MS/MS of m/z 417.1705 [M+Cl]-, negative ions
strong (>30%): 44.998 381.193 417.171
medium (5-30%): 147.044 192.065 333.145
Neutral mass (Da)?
382.2005
Candidate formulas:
C16H29F3N4OS (-0.8 ppm), C21H26N4O3 (+1.6 ppm), C20H31ClN2O3 (-3.2 ppm), C13H31ClN8OS (-5.0 ppm); 32 CHNOPSFCl formulas within 5 ppm
Formula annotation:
C21H26N4O3
Structure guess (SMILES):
COc1cccc(C(=O)NCC(=O)NCC2CCN(c3ccncc3)CC2)c1
Which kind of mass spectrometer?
Orbitrap ID-X
Collision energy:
NCE 20%
